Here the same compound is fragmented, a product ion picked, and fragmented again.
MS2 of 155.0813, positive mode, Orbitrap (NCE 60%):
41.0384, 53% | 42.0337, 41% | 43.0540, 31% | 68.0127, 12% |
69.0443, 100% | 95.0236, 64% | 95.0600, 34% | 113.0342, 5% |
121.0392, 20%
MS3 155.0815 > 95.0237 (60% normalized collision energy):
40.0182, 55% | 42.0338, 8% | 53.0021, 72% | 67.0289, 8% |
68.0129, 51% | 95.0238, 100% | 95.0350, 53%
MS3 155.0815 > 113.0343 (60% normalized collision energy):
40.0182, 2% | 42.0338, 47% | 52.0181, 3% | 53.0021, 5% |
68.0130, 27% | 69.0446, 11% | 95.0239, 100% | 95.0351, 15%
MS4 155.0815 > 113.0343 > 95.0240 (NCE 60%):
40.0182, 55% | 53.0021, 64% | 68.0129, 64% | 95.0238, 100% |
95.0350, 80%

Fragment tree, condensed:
C7H11N2O2+ -(C3H8O)-> C4H3N2O+
C7H11N2O2+ -(C3H6)-> C4H5N2O2+ -(H2O)-> C4H3N2O+
{"adduct": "[M+H]+", "formula": "C7H10N2O2", "smiles": "CC(C)c1[nH]ncc1C(=O)O", "name": "3-Isopropylpyrazole-4-carboxylic acid"}
